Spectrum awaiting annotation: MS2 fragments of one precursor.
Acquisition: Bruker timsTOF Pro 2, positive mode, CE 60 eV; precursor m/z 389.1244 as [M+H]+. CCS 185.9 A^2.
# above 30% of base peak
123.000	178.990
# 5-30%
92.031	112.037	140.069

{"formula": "C18H20ClF3N2O2", "groups": "amide, tertiary amine, benzene ring, pyrrolidine, furan, trifluoromethyl, aryl chloride", "name": "{[1-(5-chloro-1-benzofuran-2-carbonyl)pyrrolidin-3-yl]methyl}(ethyl)(2,2,2-trifluoroethyl)amine", "smiles": "c1c(Cl)ccc2oc(C(=O)N3CCC(CN(CC)CC(F)(F)F)C3)cc12"}
